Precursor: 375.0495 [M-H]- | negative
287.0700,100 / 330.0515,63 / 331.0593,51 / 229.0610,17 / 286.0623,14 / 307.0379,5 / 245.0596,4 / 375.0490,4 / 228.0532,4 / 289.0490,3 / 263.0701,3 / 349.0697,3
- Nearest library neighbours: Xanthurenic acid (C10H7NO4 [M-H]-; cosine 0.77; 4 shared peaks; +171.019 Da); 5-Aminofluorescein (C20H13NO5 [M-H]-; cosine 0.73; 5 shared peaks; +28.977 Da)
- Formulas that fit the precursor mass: C11H19Cl2F5N2S (+0.4 ppm), C11H18F2N2O6S2 (-1.8 ppm), C10H22ClN4O3PS2 (+2.2 ppm), C9H9F5N6O5 (+3.5 ppm), C21H12O7 (-4.1 ppm); 88 CHNOPSFCl formulas within 5 ppm
- Candidate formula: C21H12O7
- Predicted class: 1-benzopyrans
- Present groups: carboxylic acid; lactone; phenol; benzene ring
- Candidate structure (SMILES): O=C(O)c1ccc2c(c1)C(=O)OC21c2ccc(O)cc2Oc2cc(O)ccc21
- Proper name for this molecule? 5-Carboxyfluorescein
- MS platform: Orbitrap ID-X
- Collision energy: 30% (normalized)
